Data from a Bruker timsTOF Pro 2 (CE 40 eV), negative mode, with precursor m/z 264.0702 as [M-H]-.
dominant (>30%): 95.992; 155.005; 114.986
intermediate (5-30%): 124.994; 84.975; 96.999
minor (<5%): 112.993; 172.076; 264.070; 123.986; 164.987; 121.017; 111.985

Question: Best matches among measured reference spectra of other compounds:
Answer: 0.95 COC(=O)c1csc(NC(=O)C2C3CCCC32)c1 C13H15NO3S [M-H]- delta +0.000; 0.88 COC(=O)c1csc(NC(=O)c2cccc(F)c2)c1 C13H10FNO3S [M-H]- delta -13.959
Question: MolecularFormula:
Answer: C13H15NO3S
Question: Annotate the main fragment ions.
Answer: 155.005 C6H5NO2S-, 124.994 C5H3NOS-, 95.992 C4H2NS-
Question: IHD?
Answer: 7
Question: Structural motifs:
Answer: ester, amide, methoxy, thiophene
Question: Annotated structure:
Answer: COC(=O)c1csc(NC(=O)CC2C=CCC2)c1
Question: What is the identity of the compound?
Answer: methyl 5-[2-(cyclopent-2-en-1-yl)acetamido]thiophene-3-carboxylate
